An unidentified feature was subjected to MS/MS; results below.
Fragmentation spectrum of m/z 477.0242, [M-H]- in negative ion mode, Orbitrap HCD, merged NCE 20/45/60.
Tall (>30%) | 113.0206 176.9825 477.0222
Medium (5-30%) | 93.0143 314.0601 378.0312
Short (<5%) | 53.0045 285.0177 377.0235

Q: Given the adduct [M-H]-, what is the neutral mass? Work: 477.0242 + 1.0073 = 478.0315 Da.
formula_candidates=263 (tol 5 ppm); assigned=C20H13ClF2N4O4S; error=+0.1 ppm; rdbe=15
Reading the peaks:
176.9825 C6H3F2O2S-, loss of C14H9ClN4O2
113.0206 C6H3F2-, loss of C14H9ClN4O4S
93.0143 C6H2F-, loss of C14H10ClFN4O4S
Interpreted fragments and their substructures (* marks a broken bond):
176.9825 *S(=O)(=O)c1ccc(F)cc1F
113.0206 *c1ccc(F)cc1F
It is PI3K/mTOR Inhibitor-2, C20H13ClF2N4O4S; SMILES string COc1ncc(-c2ccc3ncc(Cl)c(=O)n3c2)cc1NS(=O)(=O)c1ccc(F)cc1F.
